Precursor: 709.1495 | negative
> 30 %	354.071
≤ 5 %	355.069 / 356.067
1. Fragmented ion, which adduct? [2M-H]-
2. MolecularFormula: C16H22BrNO3
3. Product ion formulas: 354.071 C16H21BrNO3-
4. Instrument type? Bruker timsTOF Pro 2
5. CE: 20 eV
6. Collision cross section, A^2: 240.8
